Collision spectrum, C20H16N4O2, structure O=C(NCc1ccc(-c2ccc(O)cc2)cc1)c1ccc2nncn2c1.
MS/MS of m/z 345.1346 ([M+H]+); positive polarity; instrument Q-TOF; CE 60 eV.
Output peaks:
93.045: 84; 115.055: 91; 118.041: 217; 120.056: 160; 152.063: 99; 153.071: 211; 163.063: 89; 165.071: 307
168.058: 84; 181.066: 180; 182.073: 109; 183.081: 1000
